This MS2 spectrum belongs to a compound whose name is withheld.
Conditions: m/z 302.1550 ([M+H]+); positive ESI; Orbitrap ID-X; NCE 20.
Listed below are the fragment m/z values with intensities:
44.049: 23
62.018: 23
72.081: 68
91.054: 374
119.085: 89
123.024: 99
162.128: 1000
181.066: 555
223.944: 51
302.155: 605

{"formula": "C18H20FNO2", "smiles": "CC(CN(C)Cc1ccccc1)OC(=O)c1ccc(F)cc1", "name": "1-[benzyl(methyl)amino]propan-2-yl 4-fluorobenzoate"}
